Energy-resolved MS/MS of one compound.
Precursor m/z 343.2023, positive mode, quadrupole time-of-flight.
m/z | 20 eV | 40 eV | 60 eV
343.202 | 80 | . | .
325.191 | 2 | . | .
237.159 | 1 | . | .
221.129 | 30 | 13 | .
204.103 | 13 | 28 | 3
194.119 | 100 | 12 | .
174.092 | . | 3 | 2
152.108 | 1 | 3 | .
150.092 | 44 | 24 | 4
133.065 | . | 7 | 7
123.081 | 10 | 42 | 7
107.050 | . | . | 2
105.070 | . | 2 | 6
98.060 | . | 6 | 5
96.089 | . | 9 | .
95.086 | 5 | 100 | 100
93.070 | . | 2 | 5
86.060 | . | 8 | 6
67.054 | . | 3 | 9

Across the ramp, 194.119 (C11H16NO2+) is the base peak at the low end and 95.086 (C7H11+) at the high end.
Q: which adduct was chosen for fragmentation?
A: [M+H]+
Q: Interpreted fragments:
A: 221.129 C12H17N2O2+, 204.103 C12H14NO2+, 194.119 C11H16NO2+, 150.092 C9H12NO+, 123.081 C8H11O+, 95.086 C7H11+
Q: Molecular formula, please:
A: C20H26N2O3
Q: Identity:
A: N-[3-oxo-3-(2,3,4,5-tetrahydro-1,4-benzoxazepin-4-yl)propyl]bicyclo[2.2.1]heptane-2-carboxamide
Q: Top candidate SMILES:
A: O=C(NCCC(=O)N1CCOc2ccccc2C1)C1CC2CCC1C2
